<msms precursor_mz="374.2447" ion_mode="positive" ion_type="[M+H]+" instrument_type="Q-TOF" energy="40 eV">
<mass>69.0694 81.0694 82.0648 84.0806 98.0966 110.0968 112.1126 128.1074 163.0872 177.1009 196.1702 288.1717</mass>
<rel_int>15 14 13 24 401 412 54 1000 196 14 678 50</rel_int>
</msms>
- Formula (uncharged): C21H31N3O3
- Write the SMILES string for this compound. c1(C(=O)NC)cccc(NC(=O)C(C)N2CCC(OC3CCCC3)CC2)c1
